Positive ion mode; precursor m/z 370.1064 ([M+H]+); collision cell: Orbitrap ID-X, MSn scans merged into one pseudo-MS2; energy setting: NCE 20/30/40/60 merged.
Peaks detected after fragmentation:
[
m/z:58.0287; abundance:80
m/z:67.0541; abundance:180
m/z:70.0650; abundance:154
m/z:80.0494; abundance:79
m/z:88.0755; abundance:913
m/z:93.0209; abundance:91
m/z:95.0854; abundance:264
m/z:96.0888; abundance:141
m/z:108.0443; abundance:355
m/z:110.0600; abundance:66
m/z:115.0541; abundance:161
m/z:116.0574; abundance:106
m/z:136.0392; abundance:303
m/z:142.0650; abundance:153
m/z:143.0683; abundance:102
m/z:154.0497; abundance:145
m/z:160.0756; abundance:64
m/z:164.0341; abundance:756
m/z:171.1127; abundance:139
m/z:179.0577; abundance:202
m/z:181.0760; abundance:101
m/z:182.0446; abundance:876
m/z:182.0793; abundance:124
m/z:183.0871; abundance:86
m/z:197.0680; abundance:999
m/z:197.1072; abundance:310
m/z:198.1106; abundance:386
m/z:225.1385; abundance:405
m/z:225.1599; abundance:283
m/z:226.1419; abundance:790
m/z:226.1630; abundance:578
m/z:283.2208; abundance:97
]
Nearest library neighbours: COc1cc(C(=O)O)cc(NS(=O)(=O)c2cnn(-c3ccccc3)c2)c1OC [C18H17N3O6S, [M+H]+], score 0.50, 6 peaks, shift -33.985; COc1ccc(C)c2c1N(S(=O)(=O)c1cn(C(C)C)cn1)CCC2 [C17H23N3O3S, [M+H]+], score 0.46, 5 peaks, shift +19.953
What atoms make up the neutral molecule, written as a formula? C15H19N3O6S
MS2 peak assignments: 197.0680 C9H11NO4+, 182.0446 C8H8NO4+, 164.0341 C8H6NO3+, 136.0392 C7H6NO2+, 95.0854 C7H11+
What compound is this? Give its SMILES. COc1cc(C(=O)O)cc(NS(=O)(=O)c2cnn(C(C)C)c2)c1OC
